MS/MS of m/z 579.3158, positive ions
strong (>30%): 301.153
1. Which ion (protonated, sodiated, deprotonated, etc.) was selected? [2M+Na]+
2. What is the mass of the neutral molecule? 278.1630
3. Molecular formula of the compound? C15H22N2O3
4. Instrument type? Bruker timsTOF Pro 2
5. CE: 20/40/60 eV combined
6. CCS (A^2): 239.6
